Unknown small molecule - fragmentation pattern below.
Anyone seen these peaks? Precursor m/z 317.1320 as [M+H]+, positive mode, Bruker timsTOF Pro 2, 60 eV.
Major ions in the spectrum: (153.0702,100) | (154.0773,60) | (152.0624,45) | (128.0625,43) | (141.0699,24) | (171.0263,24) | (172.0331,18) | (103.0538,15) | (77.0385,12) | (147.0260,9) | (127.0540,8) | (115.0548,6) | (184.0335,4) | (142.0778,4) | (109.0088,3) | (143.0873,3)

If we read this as [M+H]+, the neutral should be 317.1320 - 1.0073 = 316.1247 Da.
Within 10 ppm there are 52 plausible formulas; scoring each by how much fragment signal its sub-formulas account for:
C17H20N2O2S +0.6 ppm, 99%
C12H15F3N6O -3.9 ppm, 91%
C22H17FO -5.1 ppm, 91%
C10H17FN8OS +5.4 ppm, 100%
C17H17FN2O3 +7.6 ppm, 91%
Tie-break: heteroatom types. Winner C17H20N2O2S (+0.6 ppm, RDBE 9); runner-up C10H17FN8OS needs more element kinds.
Can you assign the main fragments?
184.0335 C12H8S+, loss of C5H13N2O2
103.0538 C8H7+, loss of C9H14N2O2S
77.0385 C6H5+, loss of C11H16N2O2S; phenyl
Product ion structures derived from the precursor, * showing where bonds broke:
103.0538 *C(*)Cc1ccccc1
77.0385 *c1ccccc1
This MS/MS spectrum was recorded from CC(=O)NCCC(=O)NC(Cc1ccccc1)c1cccs1, which has the formula C17H20N2O2S.
